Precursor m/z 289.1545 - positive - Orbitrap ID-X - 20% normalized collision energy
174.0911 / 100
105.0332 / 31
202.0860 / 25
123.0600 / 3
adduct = [M+H]+
neutral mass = 288.1474
formula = C16H20N2O3
neutral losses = C4H9NO (morpholine) to 202.0860
diagnostic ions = 105.0332 = benzoyl
groups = amide; benzene ring; morpholine; pyrrolidine
smiles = O=C(C1CCCN1C(=O)c1ccccc1)N1CCOCC1
